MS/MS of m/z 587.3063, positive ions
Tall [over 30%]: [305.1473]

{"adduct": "[2M+Na]+", "formula": "C14H22N2O4", "fragments": "305.1473 C14H22N2NaO4+", "instrument": "Bruker timsTOF Pro 2", "collision_energy": "60 eV", "ccs": "244.7"}
